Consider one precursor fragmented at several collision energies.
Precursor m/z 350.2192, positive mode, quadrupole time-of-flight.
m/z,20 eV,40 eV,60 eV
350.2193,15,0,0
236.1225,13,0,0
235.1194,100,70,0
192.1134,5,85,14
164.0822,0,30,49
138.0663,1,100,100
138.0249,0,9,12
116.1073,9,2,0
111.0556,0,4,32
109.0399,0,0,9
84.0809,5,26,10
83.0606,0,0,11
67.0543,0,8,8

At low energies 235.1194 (C11H15N4O2+) dominates the spectrum; 138.0663 (C6H8N3O+) does so at high energies.
Ion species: [M+H]+
Elemental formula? C17H27N5O3
Enter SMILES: N1(c2nccn(C)c2=O)CCC(NC(=O)NCC2(OC)CCC2)CC1
